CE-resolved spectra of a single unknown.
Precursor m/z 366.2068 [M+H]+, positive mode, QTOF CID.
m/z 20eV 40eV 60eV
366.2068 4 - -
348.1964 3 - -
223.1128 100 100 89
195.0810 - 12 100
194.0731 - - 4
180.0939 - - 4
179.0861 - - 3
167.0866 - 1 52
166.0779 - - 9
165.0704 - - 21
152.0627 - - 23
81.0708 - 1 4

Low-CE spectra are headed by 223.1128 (C16H15O+); high-CE spectra are headed by 195.0810 (C14H11O+).
Q: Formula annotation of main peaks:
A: 223.1128 C16H15O+; 195.0810 C14H11O+; 167.0866 C13H11+; 165.0704 C13H9+; 152.0627 C12H8+
Q: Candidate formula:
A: C23H27NO3
Q: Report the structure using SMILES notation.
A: O=C(NCc1ccc(-c2ccc3c(c2)CCCO3)cc1)C1CCC(O)CC1
